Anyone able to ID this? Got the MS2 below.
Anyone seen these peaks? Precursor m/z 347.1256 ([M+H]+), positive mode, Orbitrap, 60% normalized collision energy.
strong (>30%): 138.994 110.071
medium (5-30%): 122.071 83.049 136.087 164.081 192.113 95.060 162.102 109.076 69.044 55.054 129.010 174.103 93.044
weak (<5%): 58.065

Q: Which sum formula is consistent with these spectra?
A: C17H19ClN4O2
Q: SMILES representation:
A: O1CCC(NC(=O)c2ccc(Cl)cc2)C(Nc2ccnc(C)n2)C1
